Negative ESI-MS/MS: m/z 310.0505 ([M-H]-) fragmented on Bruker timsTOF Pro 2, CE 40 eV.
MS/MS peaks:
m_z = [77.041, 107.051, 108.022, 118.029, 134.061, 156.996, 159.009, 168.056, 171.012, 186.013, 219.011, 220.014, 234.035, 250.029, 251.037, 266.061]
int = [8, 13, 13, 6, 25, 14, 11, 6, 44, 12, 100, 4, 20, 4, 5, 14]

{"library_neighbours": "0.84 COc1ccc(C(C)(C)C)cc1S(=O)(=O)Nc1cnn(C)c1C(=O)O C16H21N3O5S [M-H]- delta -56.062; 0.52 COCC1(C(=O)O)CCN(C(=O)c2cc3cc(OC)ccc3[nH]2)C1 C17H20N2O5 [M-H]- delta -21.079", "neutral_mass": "311.0576", "formula": "C12H13N3O5S", "fragments": "234.035 C10H8N3O2S-; 171.012 C7H7O3S-; 156.996 C6H5O3S-", "rdbe": "8", "smiles": "N(c1cnn(C)c1C(=O)O)S(=O)(=O)c1ccccc1OC", "name": "4-(2-methoxybenzenesulfonamido)-1-methyl-1H-pyrazole-5-carboxylic acid"}
